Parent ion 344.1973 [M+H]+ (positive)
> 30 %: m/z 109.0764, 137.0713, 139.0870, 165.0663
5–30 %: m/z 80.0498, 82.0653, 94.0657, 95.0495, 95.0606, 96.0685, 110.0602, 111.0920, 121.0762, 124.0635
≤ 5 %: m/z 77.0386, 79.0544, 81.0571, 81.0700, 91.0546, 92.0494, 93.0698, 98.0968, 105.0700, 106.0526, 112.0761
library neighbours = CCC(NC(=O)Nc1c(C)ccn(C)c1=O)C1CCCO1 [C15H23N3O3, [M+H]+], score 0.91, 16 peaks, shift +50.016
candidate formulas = C19H25N3O3 (+1.3 ppm), C9H23F2N9O3 (+2.4 ppm), C16H29N3O3S (-8.6 ppm); 38 CHNOPSFCl formulas within 10 ppm
formula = C19H25N3O3
smiles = Cc1ccc(C2CC(C)CCN2C(=O)Nc2c(C)ccn(C)c2=O)o1
instrument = Bruker timsTOF Pro 2
collision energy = 60 eV
ccs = 181.5
